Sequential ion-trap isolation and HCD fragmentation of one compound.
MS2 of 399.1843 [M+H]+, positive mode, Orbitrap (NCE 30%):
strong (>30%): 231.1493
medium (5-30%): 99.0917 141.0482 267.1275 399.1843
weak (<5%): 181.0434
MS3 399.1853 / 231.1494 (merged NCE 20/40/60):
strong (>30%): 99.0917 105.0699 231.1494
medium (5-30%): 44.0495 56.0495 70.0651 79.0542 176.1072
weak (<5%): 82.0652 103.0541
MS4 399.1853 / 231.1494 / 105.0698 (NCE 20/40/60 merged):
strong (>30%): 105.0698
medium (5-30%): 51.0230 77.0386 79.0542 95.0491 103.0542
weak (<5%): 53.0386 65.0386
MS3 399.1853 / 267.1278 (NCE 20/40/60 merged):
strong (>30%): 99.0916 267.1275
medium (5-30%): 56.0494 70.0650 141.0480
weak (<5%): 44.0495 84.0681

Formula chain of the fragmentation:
C21H27N4O2S+, minus C7H8N2OS gives C14H19N2O+, minus C6H10N2O gives C8H9+
C21H27N4O2S+, minus C9H8O gives C12H19N4OS+
- What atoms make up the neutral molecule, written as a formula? C21H26N4O2S
- Which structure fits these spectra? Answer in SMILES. O=C(CN1CCN(C(=O)Cc2ccc(C)cc2)CC1)Nc1nc2c(s1)CCC2
